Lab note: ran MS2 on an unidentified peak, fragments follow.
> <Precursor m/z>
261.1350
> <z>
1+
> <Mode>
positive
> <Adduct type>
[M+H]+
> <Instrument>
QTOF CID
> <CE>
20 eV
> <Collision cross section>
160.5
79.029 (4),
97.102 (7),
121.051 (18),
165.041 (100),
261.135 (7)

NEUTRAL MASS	260.1273
PRECURSOR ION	C13H17N4O2+
FRAGMENTS	165.041 C6H5N4O2+, 121.051 C5H5N4+, 97.102 C7H13+, 79.029 C4H3N2+
FORMULA	C13H16N4O2
RDBE	8
GROUPS	pyrimidine
NAME	4-(cyclohexylmethyl)-3-(pyrimidin-2-yl)-4,5-dihydro-1,2,4-oxadiazol-5-one
SMILES	O=c1onc(-c2ncccn2)n1CC1CCCCC1
